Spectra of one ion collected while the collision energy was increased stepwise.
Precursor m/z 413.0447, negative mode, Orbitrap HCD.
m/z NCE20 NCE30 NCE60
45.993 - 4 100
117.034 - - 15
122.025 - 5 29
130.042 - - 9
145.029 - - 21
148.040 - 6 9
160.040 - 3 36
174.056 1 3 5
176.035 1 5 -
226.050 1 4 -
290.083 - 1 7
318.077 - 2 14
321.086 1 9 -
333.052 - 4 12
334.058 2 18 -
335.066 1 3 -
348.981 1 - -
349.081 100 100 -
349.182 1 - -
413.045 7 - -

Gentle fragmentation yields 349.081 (C19H13N2O5-) as the main ion, while stronger fragmentation makes 45.993 (NO2-) the main ion.
adduct: [M-H]-
fragments: 349.081 C19H13N2O5-, 334.058 C18H10N2O5-, 333.052 C18H9N2O5-, 318.077 C19H12NO4-, 160.040 C9H6NO2-, 145.029 C9H5O2-, 122.025 C6H4NO2-, 117.034 C8H5O-
formula: C19H14N2O7S
smiles: O=C1C(=Cc2ccc([N+](=O)[O-])cc2)CS(=O)(=O)CC1=Cc1ccc([N+](=O)[O-])cc1
